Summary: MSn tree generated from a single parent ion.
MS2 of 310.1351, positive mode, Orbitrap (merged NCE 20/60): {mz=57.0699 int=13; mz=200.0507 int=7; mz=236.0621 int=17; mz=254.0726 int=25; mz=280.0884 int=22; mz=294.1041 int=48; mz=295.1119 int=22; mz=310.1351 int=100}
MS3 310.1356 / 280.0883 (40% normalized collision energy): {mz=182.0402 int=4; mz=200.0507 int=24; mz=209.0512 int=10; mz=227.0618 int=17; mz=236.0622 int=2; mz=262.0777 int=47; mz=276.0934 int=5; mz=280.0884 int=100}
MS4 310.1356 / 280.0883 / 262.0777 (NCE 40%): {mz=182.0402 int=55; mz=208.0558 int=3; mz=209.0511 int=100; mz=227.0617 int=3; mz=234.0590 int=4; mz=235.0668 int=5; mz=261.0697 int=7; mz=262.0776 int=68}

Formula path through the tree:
C18H17FN3O+, minus C2H6 gives C16H11FN3O+, minus H2O gives C16H9FN3+
- What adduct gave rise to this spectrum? [M+H]+
- Top-ranked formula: C18H16FN3O
- What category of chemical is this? Isoquinolines and derivatives / Isoquinolones and derivatives
- Structure, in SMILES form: c1c[nH]c(=O)c2c3cc(F)ccc3c3[nH]c(C(C)(C)C)nc3c12
- Identified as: Pyridone 6
